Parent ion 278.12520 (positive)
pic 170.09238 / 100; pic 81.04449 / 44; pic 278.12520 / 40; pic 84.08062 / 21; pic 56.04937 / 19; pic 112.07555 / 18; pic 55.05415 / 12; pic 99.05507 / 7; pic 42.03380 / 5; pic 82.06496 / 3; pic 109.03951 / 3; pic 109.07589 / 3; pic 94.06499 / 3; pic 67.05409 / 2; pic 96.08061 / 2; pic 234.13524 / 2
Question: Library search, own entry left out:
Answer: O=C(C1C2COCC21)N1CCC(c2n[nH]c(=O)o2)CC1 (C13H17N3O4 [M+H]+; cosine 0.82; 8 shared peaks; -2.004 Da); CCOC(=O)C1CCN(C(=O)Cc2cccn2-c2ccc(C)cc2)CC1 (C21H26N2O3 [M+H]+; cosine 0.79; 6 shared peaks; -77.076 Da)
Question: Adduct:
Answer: [M+H]+
Question: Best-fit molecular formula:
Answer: C12H15N5O3
Question: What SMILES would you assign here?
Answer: O=C(Cc1ccn[nH]1)N1CCC(c2n[nH]c(=O)o2)CC1
Question: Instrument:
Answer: Orbitrap ID-X, MSn scans merged into one pseudo-MS2
Question: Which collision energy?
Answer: stepped or merged NCE 20/30/40/60
